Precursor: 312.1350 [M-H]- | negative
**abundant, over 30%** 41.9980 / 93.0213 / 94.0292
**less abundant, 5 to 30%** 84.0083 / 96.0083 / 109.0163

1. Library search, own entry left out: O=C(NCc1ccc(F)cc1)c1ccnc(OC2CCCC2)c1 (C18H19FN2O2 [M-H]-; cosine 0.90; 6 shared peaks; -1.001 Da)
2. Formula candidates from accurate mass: C17H19N3O3 (-1.2 ppm), C12H20ClN7O (+1.6 ppm), C12H22F3N3OS (-4.1 ppm); 18 CHNOPSFCl formulas within 5 ppm
3. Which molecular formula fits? C17H19N3O3
4. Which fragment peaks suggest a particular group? 41.9980 = cyanate
5. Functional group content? amide; alcohol; pyridine
6. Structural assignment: O=C(NCC(O)c1ccccn1)c1ccnc(OCC2CC2)c1
7. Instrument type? Orbitrap ID-X
8. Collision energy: 60% (normalized)
